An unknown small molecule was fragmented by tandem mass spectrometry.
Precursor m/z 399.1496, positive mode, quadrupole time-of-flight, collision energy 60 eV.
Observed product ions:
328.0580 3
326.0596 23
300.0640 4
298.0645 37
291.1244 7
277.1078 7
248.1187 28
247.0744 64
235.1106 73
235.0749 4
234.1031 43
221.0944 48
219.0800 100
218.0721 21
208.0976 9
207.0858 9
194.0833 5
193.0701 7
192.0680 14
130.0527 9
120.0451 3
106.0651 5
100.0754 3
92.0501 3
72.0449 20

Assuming [M+H]+, subtracting the adduct gives 399.1496 - 1.0073 = 398.1423 Da for the neutral.
Taking C20H22N4O3S from the 148 candidates at 10 ppm (+2.7 ppm error, RDBE 12).
Going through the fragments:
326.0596 C16H12N3O3S+, loss of diethylamine (C4H11N)
298.0645 C15H12N3O2S+, loss of C5H11NO
218.0721 C14H8N3+, loss of C6H15NO3S
130.0527 C8H6N2+, loss of C12H17N2O3S
72.0449 C3H6NO+, loss of C17H17N3O2S
Product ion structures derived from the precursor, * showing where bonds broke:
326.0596 *C(=O)c1ccc(Nc2ncnc3ccc(S(C)(=O)=O)cc23)cc1
298.0645 *c1ccc(Nc2ncnc3ccc(S(C)(=O)=O)cc23)cc1
218.0721 *c1ccc(Nc2ncnc3ccc(*)cc23)cc1
130.0527 *c1ccc2ncnc(*)c2c1
The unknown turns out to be N,N-diethyl-4-[(6-methanesulfonylquinazolin-4-yl)amino]benzamide; its formula is C20H22N4O3S and its SMILES is CCN(CC)C(=O)c1ccc(Nc2ncnc3ccc(S(C)(=O)=O)cc23)cc1.
